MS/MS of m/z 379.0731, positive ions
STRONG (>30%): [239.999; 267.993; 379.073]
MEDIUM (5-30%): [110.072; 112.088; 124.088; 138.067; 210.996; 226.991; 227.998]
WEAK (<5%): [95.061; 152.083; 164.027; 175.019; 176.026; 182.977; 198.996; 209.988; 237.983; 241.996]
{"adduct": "[M+H]+", "neutral_mass": "378.0650", "candidate_formulas": "C14H19ClN2O6S (+1.6 ppm), C17H16Cl2N4O2 (+2.1 ppm), C11H16FN6O4PS (-4.5 ppm), C11H10F4N8OS (+6.3 ppm), C15H9F3N6O3 (-7.9 ppm); 184 CHNOPSFCl formulas within 10 ppm", "formula": "C17H16Cl2N4O2", "rdbe": "11", "groups": "amide; benzene ring; pyridine; pyrazole; aryl chloride", "smiles": "Cc1ccc2c(Cl)cc(Cl)c(OCC(=O)Nc3cc(C)nn3C)c2n1", "instrument": "Bruker timsTOF Pro 2", "collision_energy": "stepped 20/40/60 eV", "ccs": "185.3"}
